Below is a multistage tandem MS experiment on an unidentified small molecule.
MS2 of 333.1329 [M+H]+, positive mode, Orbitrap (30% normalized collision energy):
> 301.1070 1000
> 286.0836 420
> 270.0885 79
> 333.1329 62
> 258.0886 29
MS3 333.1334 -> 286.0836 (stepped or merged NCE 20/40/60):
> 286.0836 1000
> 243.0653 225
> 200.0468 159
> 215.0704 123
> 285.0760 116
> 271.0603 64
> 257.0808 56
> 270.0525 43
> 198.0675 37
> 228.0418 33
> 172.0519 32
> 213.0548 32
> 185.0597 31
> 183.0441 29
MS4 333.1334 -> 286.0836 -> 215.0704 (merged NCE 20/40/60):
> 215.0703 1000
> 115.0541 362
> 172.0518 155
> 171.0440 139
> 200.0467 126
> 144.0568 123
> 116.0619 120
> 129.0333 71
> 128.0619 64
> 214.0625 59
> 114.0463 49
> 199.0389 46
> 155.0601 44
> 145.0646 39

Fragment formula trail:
C18H21O6+ -(C2H7O)-> C16H14O5+
{"formula": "C18H20O6", "smiles": "COC(=O)c1ccc(OC)c(-c2c(OC)cc(OC)cc2OC)c1", "name": "methyl 2',4',6,6'-tetramethoxy[1,1'-biphenyl]-3-carboxylate"}
